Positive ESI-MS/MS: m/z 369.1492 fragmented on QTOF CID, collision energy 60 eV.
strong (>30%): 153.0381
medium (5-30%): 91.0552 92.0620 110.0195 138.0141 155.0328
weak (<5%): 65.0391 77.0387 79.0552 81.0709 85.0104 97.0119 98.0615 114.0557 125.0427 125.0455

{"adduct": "[M+H]+", "neutral_mass": "368.1406", "precursor_ion": "C17H25N2O5S+", "fragments": "155.0328 C7H7O4+, 153.0381 C8H9OS+, 138.0141 C7H6OS+, 110.0195 C6H6S+", "formula": "C17H24N2O5S", "rdbe": "7", "groups": "carboxylic acid, amide, morpholine, thiophene", "name": "2-(N-{[4-(5-ethyl-4-methylthiophene-2-carbonyl)morpholin-2-yl]methyl}acetamido)acetic acid", "smiles": "CCc1sc(C(=O)N2CCOC(CN(CC(=O)O)C(C)=O)C2)cc1C"}
